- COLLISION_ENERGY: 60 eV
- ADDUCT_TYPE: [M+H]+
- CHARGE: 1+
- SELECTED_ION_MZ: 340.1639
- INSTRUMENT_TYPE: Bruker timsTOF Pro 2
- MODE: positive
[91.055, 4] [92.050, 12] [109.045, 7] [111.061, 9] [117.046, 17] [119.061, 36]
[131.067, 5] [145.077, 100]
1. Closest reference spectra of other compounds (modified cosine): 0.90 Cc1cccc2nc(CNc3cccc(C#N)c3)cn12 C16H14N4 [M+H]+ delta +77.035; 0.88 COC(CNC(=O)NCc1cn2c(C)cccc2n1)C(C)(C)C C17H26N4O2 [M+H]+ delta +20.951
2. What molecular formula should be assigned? C17H20F3N3O
3. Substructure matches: amide; pyridine; imidazole; trifluoromethyl
4. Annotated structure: Cc1cccc2nc(CNC(=O)C3CCCC(C(F)(F)F)C3)cn12
5. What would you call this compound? N-({5-methylimidazo[1,2-a]pyridin-2-yl}methyl)-3-(trifluoromethyl)cyclohexane-1-carboxamide
